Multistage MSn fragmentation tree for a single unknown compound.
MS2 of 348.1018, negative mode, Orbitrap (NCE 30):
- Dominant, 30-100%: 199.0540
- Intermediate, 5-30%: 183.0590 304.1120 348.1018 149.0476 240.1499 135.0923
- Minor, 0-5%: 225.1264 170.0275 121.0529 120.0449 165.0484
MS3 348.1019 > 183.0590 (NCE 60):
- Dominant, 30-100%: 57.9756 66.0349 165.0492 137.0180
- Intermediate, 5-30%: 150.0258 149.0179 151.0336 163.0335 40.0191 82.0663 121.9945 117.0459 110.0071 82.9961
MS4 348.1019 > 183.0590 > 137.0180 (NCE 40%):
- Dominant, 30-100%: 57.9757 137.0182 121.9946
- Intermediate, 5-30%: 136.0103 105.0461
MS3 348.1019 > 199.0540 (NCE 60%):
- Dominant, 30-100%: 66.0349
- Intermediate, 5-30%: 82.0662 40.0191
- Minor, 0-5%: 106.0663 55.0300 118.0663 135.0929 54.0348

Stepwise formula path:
C16H18N3O4S- -(C8H7NO3)-> C8H11N2OS- -(C2H6O)-> C6H5N2S-
C16H18N3O4S- -(C8H7NO2)-> C8H11N2O2S-
Adduct	[M-H]-
Formula	C16H19N3O4S
Smiles	CN(c1ccc(C(=O)O)cc1)S(=O)(=O)c1c2c(nn1C)CCCC2
